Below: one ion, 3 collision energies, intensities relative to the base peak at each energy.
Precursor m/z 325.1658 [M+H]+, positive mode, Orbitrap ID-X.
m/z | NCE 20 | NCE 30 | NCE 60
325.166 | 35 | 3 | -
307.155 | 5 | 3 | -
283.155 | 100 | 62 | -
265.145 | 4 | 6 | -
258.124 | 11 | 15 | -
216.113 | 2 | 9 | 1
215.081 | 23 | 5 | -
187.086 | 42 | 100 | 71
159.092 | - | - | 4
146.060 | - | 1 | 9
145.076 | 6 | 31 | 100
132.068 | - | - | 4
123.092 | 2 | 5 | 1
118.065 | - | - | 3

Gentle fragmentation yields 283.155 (C16H19N4O+) as the main ion, while stronger fragmentation makes 145.076 (C9H9N2+) the main ion.
FRAGMENTS: 283.155 C16H19N4O+, 258.124 C14H16N3O2+, 215.081 C12H11N2O2+, 187.086 C11H11N2O+, 145.076 C9H9N2+
FORMULA: C18H20N4O2
SMILES: CC(=O)Nc1cccc2c1ccn2CC(=O)NCCn1cccc1
